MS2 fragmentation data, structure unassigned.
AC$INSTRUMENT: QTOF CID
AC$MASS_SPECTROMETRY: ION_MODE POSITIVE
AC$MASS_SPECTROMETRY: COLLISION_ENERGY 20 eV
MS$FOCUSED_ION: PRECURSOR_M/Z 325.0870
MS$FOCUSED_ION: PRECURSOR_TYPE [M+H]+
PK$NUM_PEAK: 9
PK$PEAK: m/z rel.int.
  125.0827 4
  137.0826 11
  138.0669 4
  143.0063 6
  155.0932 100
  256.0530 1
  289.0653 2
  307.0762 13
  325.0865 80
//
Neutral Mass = 324.0789
Precursor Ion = C14H15ClFN4O2+
Fragments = 307.0762 C14H13ClFN4O+, 155.0932 C6H11N4O+, 143.0063 C7H5ClF+, 137.0826 C6H9N4+, 125.0827 C5H9N4+
Neutral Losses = H2O (water) to 307.0762
Formula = C14H14ClFN4O2
Rdbe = 9
Groups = amide, benzene ring, aryl fluoride, aryl chloride
Smiles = Fc1cccc(Cl)c1CC(=O)NC1CCOC1c1ncn[nH]1
Name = 2-(2-chloro-6-fluorophenyl)-N-[(2R,3S)-2-(1H-1,2,4-triazol-5-yl)oxolan-3-yl]acetamide
